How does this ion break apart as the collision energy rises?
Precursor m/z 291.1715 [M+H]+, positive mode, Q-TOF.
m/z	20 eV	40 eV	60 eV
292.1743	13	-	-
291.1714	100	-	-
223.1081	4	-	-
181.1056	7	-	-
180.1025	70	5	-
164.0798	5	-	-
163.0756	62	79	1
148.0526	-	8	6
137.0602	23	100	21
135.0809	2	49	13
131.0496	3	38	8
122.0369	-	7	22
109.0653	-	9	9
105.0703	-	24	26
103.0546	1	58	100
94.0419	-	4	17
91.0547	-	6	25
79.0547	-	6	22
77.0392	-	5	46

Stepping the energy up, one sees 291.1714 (C16H23N2O3+) lose its lead to 103.0546 (C8H7+).
Fragments: 180.1025 C10H14NO2+; 163.0756 C10H11O2+; 137.0602 C8H9O2+; 135.0809 C9H11O+; 131.0496 C9H7O+; 122.0369 C7H6O2+; 105.0703 C8H9+; 103.0546 C8H7+
Formula: C16H22N2O3
Smiles: COc1cccc2c1OCC(NC(=O)NC1CCCC1)C2
